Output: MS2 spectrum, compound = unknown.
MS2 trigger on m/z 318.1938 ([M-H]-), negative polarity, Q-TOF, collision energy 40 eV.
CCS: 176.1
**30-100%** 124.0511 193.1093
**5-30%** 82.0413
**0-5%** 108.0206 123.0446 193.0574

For [M-H]- the neutral molecule weighs 318.1938 + 1.0073 = 319.2011.
Mass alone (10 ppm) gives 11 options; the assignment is C16H25N5O2, error +0.8 ppm, RDBE 7.
Can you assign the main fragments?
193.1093 C9H13N4O-, loss of C7H11NO
124.0511 C5H6N3O-, loss of C11H18N2O
108.0206 C4H2N3O-, loss of C12H22N2O
82.0413 C3H4N3-, loss of C13H20N2O2
Putative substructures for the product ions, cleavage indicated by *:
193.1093 *N1CCC(n2ccc(NC(C)=O)n2)C1
124.0511 *n1ccc(NC(C)=O)n1
108.0206 *C(=O)Nc1ccn(*)n1
82.0413 *Nc1ccn(*)n1
Correct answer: CC(=O)Nc1ccn(C2CCN(C(=O)NC3CCCC3C)C2)n1 with formula C16H25N5O2
